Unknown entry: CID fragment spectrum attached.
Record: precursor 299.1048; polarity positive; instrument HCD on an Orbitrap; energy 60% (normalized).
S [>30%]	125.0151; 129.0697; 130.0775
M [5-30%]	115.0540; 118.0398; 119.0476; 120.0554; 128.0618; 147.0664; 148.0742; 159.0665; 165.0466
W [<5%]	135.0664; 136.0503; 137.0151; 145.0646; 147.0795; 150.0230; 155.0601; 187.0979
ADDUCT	[M+H]+
FORMULA	C16H15ClN4
SMILES	Clc1ccc(C2CCCN2c2ncnc3[nH]ccc23)cc1
